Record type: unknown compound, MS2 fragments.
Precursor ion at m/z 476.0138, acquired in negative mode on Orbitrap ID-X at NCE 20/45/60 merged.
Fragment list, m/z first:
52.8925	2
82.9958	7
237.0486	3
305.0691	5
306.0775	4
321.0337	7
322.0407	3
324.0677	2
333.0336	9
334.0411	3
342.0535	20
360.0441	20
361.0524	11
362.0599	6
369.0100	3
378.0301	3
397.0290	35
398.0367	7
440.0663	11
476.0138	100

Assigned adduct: [M-H]-. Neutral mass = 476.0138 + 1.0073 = 477.0211 Da.
Neutral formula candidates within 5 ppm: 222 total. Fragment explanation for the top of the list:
C14H17ClN7O4PS2 +0.2 ppm, 92%
C13H10ClF6N7O2S +0.3 ppm, 92%
C20H14Cl2FN5O2S -3.9 ppm, 90%
Fragments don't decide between C20H14Cl2FN5O2S and C14H17ClN7O4PS2 here. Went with C20H14Cl2FN5O2S (-3.9 ppm, RDBE 15).
Fragment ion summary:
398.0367 C19H11Cl2FN5-, loss of CH2O2S
378.0301 C19H10Cl2N5-, loss of CH3FO2S
362.0599 C19H10ClFN5-, loss of CH3ClO2S
342.0535 C19H9ClN5-, loss of CH4ClFO2S
Likely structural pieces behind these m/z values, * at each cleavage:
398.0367 *Nc1cc(-c2ccc3ncnc(Nc4ccc(F)c(Cl)c4)c3c2)cnc1Cl
378.0301 *Nc1cc(-c2ccc3ncnc(Nc4ccc(*)c(Cl)c4)c3c2)cnc1Cl
The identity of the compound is CS(=O)(=O)Nc1cc(-c2ccc3ncnc(Nc4ccc(F)c(Cl)c4)c3c2)cnc1Cl, formula C20H14Cl2FN5O2S.
